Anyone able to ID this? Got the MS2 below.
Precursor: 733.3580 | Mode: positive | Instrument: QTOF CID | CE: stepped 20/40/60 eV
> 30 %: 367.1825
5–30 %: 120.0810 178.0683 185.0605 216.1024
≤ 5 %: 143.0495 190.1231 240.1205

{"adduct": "[2M+H]+", "formula": "C19H24F2N2O3", "smiles": "C1CC(=O)N(C)C(c2ccccc2)C1C(=O)N1CCC(O)(C(F)F)CC1"}
